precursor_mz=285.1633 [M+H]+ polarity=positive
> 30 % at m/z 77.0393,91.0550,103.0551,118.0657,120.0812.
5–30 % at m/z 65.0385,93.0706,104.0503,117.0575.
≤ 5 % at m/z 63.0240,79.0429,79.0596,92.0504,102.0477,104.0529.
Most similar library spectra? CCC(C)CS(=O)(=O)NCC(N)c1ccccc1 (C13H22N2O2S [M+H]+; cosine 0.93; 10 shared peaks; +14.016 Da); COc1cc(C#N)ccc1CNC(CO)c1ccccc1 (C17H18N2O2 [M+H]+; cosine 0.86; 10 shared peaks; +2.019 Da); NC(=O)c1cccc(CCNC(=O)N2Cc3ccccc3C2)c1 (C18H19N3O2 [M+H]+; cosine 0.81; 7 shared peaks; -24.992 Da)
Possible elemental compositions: C14H24N2O2S (+0.6 ppm), C14H21F5 (-1.1 ppm), C13H26ClFO3 (+2.0 ppm), C19H21FO (-5.7 ppm), C11H26Cl2N4 (+9.0 ppm); 21 CHNOPSFCl formulas within 10 ppm
Q: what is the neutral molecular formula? C14H24N2O2S
For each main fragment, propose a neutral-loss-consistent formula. 120.0812 C8H10N+, 118.0657 C8H8N+, 103.0551 C8H7+, 91.0550 C7H7+, 77.0393 C6H5+
Which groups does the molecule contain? primary amine; sulfonamide; benzene ring
Proposed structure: c1(C(N)CNS(=O)(=O)CCC(C)(C)C)ccccc1
Instrument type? Bruker timsTOF Pro 2
Energy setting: 60 eV
CCS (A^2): 176.6
